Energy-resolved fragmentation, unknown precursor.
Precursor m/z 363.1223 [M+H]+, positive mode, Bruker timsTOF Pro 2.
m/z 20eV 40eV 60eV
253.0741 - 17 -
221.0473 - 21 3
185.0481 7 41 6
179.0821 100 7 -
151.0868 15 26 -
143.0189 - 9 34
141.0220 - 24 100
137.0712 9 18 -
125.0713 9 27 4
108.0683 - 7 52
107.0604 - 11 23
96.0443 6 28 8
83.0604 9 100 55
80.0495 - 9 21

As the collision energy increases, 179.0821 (C9H11N2O2+) gives way to 141.0220 (C6H6ClN2+) as the dominant ion.
{"formula": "C17H19ClN4O3", "smiles": "CC(=O)Nc1ccc(NC(=O)CCCc2nc(C3CC3)no2)cc1Cl"}
